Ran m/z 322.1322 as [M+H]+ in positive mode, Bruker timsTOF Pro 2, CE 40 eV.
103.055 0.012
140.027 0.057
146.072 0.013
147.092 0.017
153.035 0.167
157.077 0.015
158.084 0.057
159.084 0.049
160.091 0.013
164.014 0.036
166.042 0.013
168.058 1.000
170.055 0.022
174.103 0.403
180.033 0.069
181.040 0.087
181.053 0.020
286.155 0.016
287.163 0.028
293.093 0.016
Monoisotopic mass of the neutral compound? 321.1244
Candidate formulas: C11H23ClF3N3S (-1.3 ppm), C16H20ClN3O2 (+1.6 ppm), C10H22ClF2N3O4 (-5.5 ppm), C11H22F3NO4S (+8.6 ppm), C17H23NOS2 (+8.8 ppm); 45 CHNOPSFCl formulas within 10 ppm
Provide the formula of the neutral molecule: C16H20ClN3O2
Annotate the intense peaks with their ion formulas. 181.040 C11H5N2O+, 180.033 C8H7ClN3+, 174.103 C10H12N3+, 168.058 C9H11ClN+, 140.027 C7H7ClN+
Proposed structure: CCc1ccc(NCc2noc(C3CCOCC3)n2)cc1Cl
What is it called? 3-chloro-4-ethyl-N-{[5-(oxan-4-yl)-1,2,4-oxadiazol-3-yl]methyl}aniline
